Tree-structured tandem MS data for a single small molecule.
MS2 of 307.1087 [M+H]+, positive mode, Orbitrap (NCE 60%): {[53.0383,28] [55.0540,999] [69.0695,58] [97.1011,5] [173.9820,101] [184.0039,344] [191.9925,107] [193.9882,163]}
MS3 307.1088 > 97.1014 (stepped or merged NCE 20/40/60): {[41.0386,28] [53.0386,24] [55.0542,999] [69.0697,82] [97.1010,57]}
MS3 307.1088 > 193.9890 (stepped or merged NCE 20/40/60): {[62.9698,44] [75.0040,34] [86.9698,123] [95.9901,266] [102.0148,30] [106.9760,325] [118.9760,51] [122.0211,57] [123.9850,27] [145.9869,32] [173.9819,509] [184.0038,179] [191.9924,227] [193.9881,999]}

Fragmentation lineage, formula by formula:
C13H18F3N2OS+ -(C6H5F3N2OS)-> C7H13+
C13H18F3N2OS+ -(C7H15N)-> C6H3F3NOS+
FORMULA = C13H17F3N2OS
SMILES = CCC1(CNC(=O)Cc2nc(C(F)(F)F)cs2)CCC1
